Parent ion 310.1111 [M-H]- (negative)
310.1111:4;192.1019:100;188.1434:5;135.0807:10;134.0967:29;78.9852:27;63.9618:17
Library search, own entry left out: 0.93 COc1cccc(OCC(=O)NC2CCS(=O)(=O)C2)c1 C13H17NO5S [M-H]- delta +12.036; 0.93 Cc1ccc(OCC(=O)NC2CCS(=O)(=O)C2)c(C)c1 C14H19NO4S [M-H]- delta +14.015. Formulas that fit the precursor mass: C15H21NO4S (-2.4 ppm), C8H18FN7O3S (+2.5 ppm), C13H15F2N5O2 (-3.2 ppm), C15H18FNO5 (+4.7 ppm); 17 CHNOPSFCl formulas within 5 ppm. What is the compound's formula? C15H21NO4S. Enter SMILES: CC(C)c1ccc(OCC(=O)NC2CCS(=O)(=O)C2)cc1. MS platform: Orbitrap ID-X. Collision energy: NCE 30%.
